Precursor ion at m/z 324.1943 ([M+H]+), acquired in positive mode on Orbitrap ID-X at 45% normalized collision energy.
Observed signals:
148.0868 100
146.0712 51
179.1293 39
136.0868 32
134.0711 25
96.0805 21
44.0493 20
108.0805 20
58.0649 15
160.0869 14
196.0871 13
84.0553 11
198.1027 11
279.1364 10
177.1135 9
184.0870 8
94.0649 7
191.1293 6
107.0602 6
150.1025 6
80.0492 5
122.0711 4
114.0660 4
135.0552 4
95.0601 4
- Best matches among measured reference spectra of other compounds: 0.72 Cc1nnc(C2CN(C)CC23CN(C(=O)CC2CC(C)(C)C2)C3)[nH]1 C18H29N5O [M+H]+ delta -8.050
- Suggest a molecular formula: C17H21N7
- Note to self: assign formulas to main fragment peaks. 179.1293 C9H15N4+; 148.0868 C8H10N3+; 146.0712 C8H8N3+; 136.0868 C7H10N3+; 134.0711 C7H8N3+; 108.0805 C7H10N+; 96.0805 C6H10N+; 44.0493 C2H6N+
- SMILES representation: Cc1nc(C2CN(C)CC23CN(c2ccc(C#N)c(C)n2)C3)n[nH]1
